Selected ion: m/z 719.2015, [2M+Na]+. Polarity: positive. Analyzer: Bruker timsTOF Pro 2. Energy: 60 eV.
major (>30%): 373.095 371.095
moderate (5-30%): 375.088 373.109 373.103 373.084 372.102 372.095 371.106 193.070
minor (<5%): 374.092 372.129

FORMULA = C18H21ClN2OS
